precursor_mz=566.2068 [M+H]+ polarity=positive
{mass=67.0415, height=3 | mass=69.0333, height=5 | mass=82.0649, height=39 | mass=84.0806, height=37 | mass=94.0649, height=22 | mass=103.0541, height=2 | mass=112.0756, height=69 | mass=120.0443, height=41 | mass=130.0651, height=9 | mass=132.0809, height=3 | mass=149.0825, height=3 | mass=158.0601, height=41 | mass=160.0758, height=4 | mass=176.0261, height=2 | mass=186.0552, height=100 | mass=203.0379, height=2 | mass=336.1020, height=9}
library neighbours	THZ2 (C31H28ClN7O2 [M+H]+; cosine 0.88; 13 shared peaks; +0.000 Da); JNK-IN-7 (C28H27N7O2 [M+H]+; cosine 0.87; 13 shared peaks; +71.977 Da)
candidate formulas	C31H28ClN7O2 (+0.4 ppm), C19H39N3O12S2 (+3.6 ppm), C39H26F3N (-3.9 ppm), C24H33ClFN9S2 (+4.0 ppm); 262 CHNOPSFCl formulas within 5 ppm
formula	C31H28ClN7O2
fragments	186.0552 C11H8NO2+; 120.0443 C7H6NO+; 112.0756 C6H10NO+
smiles	CN(C)CC=CC(=O)Nc1ccc(C(=O)Nc2cccc(Nc3ncc(Cl)c(-c4c[nH]c5ccccc45)n3)c2)cc1
name	THZ1
instrument	Orbitrap ID-X
collision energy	60% (normalized)
